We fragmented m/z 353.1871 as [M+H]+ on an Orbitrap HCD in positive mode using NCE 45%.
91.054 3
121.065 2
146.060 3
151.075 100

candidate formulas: C18H31ClF2S (-1.4 ppm), C20H29ClO3 (-2.0 ppm), C21H24N2O3 (+3.2 ppm), C15H26F2N2O5 (-3.3 ppm), C19H26F2N2S (+3.8 ppm); 24 CHNOPSFCl formulas within 5 ppm
formula: C21H24N2O3
diagnostic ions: 91.054 = benzyl/tropylium
smiles: COc1cc(CN2CCCC(c3nc4ccccc4o3)C2)cc(OC)c1
